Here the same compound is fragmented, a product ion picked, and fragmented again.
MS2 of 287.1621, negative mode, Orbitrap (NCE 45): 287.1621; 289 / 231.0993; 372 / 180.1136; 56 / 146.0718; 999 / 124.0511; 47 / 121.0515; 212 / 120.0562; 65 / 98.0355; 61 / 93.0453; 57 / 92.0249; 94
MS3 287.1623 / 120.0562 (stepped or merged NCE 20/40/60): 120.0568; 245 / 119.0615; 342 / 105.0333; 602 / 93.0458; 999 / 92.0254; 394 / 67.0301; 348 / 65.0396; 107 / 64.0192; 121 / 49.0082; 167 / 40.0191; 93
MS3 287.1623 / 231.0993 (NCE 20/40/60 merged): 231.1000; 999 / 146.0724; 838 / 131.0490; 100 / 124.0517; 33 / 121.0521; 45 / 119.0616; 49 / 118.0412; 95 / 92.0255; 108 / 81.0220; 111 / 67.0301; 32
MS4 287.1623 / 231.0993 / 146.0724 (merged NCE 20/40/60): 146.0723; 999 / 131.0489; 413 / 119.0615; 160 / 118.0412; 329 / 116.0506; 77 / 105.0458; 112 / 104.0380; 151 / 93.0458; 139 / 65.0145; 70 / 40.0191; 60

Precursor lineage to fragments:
C14H19N6O-, minus C4H8 gives C10H11N6O-
{"adduct": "[M-H]-", "formula": "C14H20N6O", "smiles": "CN(C(=O)c1n[nH]nc1-c1ccnn1C)C1CC(C)(C)C1"}
